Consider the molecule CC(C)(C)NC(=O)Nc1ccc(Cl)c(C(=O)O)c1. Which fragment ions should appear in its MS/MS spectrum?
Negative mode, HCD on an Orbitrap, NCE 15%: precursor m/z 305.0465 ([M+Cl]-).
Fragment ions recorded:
strong (>30%): 225.079 [C11H14ClN2O-] 269.069 [C12H14ClN2O3-]
medium (5-30%): 126.011 [C6H5ClN-]
